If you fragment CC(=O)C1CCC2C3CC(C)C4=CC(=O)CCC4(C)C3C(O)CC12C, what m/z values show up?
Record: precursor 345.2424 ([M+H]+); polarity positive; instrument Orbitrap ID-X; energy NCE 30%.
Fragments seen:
43.0177:32[C2H3O+] 85.0644:45[C5H9O+] 97.0644:100[C6H9O+] 107.0851:12[C8H11+] 123.0801:16[C8H11O+] 133.1008:14[C10H13+] 135.0801:68[C9H11O+] 137.0957:63[C9H13O+] 147.1166:13[C11H15+] 159.1165:16[C12H15+] 173.1324:15[C13H17+] 175.1115:13[C12H15O+] 177.1272:16[C12H17O+] 189.1272:18[C13H17O+] 269.1895:12[C19H25O+] 285.2210:18[C20H29O+] 309.2213:23[C22H29O+] 327.2318:27[C22H31O2+]
